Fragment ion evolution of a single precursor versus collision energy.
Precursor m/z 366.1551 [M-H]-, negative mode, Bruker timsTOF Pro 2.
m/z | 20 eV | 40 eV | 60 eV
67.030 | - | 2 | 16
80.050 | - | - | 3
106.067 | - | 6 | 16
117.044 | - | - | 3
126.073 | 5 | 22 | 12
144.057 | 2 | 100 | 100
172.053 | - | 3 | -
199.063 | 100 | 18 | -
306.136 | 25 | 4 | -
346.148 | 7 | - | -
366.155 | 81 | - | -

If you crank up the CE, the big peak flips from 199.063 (C10H7N4O-) to 144.057 (C8H6N3-).
Fragments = 306.136 C17H16N5O-; 199.063 C10H7N4O-; 144.057 C8H6N3-; 126.073 C7H9FN-; 106.067 C7H8N-; 67.030 C3H3N2-
Formula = C17H20F3N5O
Smiles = CC1(C)C(C(F)(F)F)CCN1C(=O)NCc1ccnc(-n2cccn2)c1
